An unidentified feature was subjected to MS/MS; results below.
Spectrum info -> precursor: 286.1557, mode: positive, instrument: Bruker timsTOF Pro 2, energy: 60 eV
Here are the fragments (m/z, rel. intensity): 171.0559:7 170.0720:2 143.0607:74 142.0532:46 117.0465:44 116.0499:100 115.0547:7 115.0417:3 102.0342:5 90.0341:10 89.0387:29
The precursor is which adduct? [M+H]+. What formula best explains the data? C16H19N3O2. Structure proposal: CC1(C)COCCN1C(=O)c1cccc(-n2cccn2)c1.
